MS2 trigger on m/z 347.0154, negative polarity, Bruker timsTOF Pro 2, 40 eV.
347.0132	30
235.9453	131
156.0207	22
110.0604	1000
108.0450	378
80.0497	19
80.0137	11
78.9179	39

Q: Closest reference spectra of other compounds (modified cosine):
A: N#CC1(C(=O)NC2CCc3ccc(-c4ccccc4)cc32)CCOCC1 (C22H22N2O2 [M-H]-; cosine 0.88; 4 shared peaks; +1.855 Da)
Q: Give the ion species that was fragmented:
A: [M-H]-
Q: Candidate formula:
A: C14H13BrN4O2
Q: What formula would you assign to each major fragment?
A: 235.9453 C8H3BrN3O-; 110.0604 C6H8NO-; 108.0450 C6H6NO-; 78.9179 Br-
Q: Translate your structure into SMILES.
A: N#CC1(C(=O)Nc2cnc3c(Br)cccn23)CCOCC1
